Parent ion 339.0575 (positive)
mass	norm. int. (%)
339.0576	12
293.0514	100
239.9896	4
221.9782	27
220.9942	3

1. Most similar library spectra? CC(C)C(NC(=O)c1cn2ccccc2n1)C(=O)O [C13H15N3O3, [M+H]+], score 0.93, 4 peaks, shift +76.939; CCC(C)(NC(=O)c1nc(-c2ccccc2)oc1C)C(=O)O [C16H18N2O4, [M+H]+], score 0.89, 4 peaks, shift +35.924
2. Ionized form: [M+H]+
3. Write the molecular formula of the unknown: C15H15ClN2O3S
4. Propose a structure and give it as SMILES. CCC(C)(NC(=O)c1csc(-c2ccccc2Cl)n1)C(=O)O
5. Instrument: Bruker timsTOF Pro 2
6. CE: 20 eV
7. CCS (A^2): 177.7
